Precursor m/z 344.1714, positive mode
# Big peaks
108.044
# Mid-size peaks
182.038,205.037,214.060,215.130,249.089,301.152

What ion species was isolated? [M+H]+
Possible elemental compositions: C17H21N5O3 (-0.9 ppm), C11H22N9O2P (+2.1 ppm), C12H30ClN5S2 (+2.9 ppm), C10H26N5O6P (+6.0 ppm); 41 CHNOPSFCl formulas within 10 ppm
Top-ranked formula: C17H21N5O3
Interpreted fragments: 215.130 C12H15N4+, 214.060 C11H8N3O2+, 108.044 C6H6NO+
Hydrogen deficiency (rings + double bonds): 10
Output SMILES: CN1C(=O)CCC(NC(=O)c2cc(C3CC3)no2)C1c1ccnn1C
Which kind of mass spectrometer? Bruker timsTOF Pro 2
CE: 40 eV
Collision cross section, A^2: 213.2
